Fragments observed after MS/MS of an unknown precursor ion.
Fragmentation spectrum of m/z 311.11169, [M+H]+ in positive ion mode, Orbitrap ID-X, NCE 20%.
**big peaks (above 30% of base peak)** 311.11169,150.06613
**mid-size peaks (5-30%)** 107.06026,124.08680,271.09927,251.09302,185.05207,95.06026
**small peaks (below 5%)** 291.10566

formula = C14H13F3N4O
name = N-[2-(TRIFLUOROMETHYL)PHENYL]-1H,4H,5H,6H,7H-IMIDAZO[4,5-C]PYRIDINE-5-CARBOXAMIDE
smiles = O=C(Nc1ccccc1C(F)(F)F)N1CCc2nc[nH]c2C1
